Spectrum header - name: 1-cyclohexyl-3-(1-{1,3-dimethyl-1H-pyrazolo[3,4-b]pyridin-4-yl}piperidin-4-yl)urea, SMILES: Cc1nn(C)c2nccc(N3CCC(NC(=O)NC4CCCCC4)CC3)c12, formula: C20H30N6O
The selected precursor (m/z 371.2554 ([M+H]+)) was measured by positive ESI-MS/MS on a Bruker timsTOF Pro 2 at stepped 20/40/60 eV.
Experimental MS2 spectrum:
strong (>30%): 175.0987 [C9H11N4+] 229.1457 [C13H17N4+] 272.1513 [C14H18N5O+] 371.2562 [C20H31N6O+]
medium (5-30%): 246.1718 [C13H20N5+]
weak (<5%): 146.0719 [C8H8N3+] 147.0778 148.0865 [C8H10N3+] 173.0831 [C9H9N4+] 187.1016 201.1136 [C11H13N4+]
Ion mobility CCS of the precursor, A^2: 202.4
